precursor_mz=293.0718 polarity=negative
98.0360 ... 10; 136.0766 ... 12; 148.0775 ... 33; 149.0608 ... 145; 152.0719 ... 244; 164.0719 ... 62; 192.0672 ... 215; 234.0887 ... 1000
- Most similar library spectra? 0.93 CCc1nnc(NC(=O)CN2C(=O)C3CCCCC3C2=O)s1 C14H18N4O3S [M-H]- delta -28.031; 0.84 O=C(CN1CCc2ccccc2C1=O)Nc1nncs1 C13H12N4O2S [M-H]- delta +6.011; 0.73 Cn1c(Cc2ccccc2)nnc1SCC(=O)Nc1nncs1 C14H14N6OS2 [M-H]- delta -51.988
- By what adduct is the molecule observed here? [M-H]-
- Formula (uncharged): C12H14N4O3S
- Can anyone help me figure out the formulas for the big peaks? 192.0672 C10H10NO3-, 164.0719 C9H10NO2-, 152.0719 C8H10NO2-, 149.0608 C9H9O2-, 148.0775 C9H10NO-
- The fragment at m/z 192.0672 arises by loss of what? C2H3N3S
- What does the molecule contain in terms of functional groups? amide; imide
- Best-matching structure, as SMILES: O=C(CN1C(=O)C2CCCCC2C1=O)Nc1nncs1
- State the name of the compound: 2-(1,3-dioxo-octahydro-1H-isoindol-2-yl)-N-(1,3,4-thiadiazol-2-yl)acetamide
- Which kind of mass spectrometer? Bruker timsTOF Pro 2
- Collision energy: 40 eV
- Collision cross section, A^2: 163.6
